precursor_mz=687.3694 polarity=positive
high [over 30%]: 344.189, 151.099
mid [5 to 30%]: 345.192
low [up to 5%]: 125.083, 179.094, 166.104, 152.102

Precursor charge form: [2M+H]+. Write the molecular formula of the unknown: C18H22FN5O. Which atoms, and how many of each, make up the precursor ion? C36H45F2N10O2+. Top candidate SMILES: Cc1nnc2n1CC(C(=O)NC1(Cc3ccc(F)cc3)CC1)N(C)C2. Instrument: Bruker timsTOF Pro 2. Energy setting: 60 eV. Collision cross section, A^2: 257.3.
